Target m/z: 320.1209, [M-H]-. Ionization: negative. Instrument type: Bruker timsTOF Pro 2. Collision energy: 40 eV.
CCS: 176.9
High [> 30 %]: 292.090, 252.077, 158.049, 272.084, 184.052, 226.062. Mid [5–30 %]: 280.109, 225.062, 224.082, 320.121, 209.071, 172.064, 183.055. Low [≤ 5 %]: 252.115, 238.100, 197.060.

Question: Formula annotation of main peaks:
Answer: 292.090 C14H12F2N3O2-, 280.109 C16H14N3O2-, 272.084 C14H11FN3O2-, 252.077 C14H10N3O2-, 226.062 C12H8N3O2-, 224.082 C13H10N3O-, 184.052 C10H6N3O-, 158.049 C9H6N2O-
Question: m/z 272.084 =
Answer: C14H11FN3O2-
Question: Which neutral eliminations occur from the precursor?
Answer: C2H4 (ethylene) to 292.090
Question: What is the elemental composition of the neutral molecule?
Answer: C16H17F2N3O2
Question: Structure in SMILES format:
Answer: Cc1nc2cc(C(=O)N(CC(F)F)C3CCC3)ccc2c(=O)[nH]1
